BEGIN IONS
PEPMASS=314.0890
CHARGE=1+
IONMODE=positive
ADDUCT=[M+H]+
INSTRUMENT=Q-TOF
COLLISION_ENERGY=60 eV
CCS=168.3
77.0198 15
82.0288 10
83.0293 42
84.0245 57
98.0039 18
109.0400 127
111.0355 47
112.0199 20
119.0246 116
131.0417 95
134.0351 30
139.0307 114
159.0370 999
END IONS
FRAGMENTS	159.0370 C6H5F2N2O+, 139.0307 C6H4FN2O+, 131.0417 C5H5F2N2+, 119.0246 C6H3N2O+, 109.0400 C5H5N2O+
FORMULA	C12H13F2N5OS
RDBE	8
GROUPS	amide, pyrazole
SMILES	O=C(Nc1nc(C2(C)CC2)ns1)c1cnn(C)c1C(F)F
